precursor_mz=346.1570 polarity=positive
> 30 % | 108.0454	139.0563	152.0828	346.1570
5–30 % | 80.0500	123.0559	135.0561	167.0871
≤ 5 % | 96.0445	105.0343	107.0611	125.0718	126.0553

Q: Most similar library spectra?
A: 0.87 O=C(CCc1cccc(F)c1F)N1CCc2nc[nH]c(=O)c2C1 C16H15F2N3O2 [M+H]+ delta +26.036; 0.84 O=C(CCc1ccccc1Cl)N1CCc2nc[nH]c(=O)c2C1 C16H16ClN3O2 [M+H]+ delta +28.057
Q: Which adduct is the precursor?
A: [M+H]+
Q: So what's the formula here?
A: C18H20FN3O3
Q: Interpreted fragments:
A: 167.0871 C10H12FO+; 139.0563 C8H8FO+; 80.0500 C5H6N+
Q: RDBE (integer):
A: 10
Q: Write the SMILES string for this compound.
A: COc1ccc(CC(C)C(=O)N2CCc3nc[nH]c(=O)c3C2)cc1F
Q: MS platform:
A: Bruker timsTOF Pro 2
Q: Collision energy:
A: 20/40/60 eV combined
Q: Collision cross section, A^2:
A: 169.6
